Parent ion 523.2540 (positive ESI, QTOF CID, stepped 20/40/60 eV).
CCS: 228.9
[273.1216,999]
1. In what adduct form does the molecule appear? [2M+Na]+
2. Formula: C13H18N2O3
3. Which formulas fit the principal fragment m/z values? 273.1216 C13H18N2NaO3+
